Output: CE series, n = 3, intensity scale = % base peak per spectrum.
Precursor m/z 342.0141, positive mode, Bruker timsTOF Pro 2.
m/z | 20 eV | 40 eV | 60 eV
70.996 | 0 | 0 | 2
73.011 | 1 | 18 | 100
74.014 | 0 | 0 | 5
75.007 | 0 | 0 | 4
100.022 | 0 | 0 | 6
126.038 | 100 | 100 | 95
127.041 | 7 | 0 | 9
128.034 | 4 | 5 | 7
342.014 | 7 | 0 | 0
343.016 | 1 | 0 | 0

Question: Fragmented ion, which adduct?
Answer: [M+H]+
Question: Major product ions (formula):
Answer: 126.038 C6H8NS+
Question: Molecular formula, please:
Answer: C13H12ClN3O2S2
Question: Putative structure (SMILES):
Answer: Cc1cnc(C(C)NS(=O)(=O)c2cc(Cl)ccc2C#N)s1
Question: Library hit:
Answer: 5-chloro-2-cyano-N-[1-(5-methyl-1,3-thiazol-2-yl)ethyl]benzene-1-sulfonamide
